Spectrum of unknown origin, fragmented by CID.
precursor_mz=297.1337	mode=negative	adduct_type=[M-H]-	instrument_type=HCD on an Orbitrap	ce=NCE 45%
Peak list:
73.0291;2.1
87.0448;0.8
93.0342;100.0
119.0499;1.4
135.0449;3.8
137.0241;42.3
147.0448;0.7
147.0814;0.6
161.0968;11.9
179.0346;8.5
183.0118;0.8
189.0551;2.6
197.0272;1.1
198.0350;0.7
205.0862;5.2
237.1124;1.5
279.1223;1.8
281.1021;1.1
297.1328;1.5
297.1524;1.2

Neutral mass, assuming [M-H]-: 297.1337 + 1.0073 = 298.1410 Da.
For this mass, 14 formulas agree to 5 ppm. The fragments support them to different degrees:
C9H15FN10O -1.5 ppm, 62%
C15H22O6 -2.2 ppm, 96%
C16H23FO2S +2.3 ppm, 66%
The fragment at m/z 137.0241 argues against C16H23FO2S, since only C15H22O6 gives a fit, namely C7H5O3-.
Consensus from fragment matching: C15H22O6 (-2.2 ppm error, RDBE 5).
Consistent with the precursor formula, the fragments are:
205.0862 C12H13O3-, loss of C3H8O3
179.0346 C9H7O4-, loss of C6H14O2
161.0968 C11H13O-, loss of C4H8O5
137.0241 C7H5O3-, loss of C8H16O3
93.0342 C6H5O-, loss of C9H16O5
The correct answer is 3-hydroxy-4-(2,6,7-trihydroxy-6-methylheptan-2-yl)benzoic acid, C15H22O6, SMILES OC(C)(CCCC(C)(O)CO)c1ccc(C(=O)O)cc1O.
